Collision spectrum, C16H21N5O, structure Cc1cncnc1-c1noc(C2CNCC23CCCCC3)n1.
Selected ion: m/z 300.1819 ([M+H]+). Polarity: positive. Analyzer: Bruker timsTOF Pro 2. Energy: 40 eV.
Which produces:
- 67.0542;0.174 <C5H7+>
- 95.0858;0.567 <C7H11+>
- 109.1016;0.254 <C8H13+>
- 135.0670;1.000 <C6H7N4+>
- 137.0964;0.151
- 138.1281;0.386 <C9H16N+>
- 257.1396;0.219 <C14H17N4O+>
- 271.1556;0.295 <C15H19N4O+>
CCS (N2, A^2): 176.5
